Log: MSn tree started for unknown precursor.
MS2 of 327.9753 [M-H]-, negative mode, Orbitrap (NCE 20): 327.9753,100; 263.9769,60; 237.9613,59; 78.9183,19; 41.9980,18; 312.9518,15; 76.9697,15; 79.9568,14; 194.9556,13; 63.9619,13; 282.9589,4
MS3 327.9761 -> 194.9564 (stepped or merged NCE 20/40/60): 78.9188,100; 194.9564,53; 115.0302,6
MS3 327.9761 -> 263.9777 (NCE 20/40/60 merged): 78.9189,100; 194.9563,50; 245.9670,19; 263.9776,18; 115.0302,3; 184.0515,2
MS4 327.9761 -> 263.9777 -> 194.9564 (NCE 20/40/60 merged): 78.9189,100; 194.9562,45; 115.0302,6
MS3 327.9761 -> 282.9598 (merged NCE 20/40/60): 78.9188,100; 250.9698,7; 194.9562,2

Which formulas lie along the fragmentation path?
C11H11BrN3O2S- -(C4H7NO2S)-> C7H4BrN2-
C11H11BrN3O2S- -(CH4OS)-> C10H7BrN3O- -(C3H3NO)-> C7H4BrN2-
FORMULA	C11H12BrN3O2S
SMILES	C[S+]([O-])CCNC(=O)c1ccc2c(Br)cnn2c1
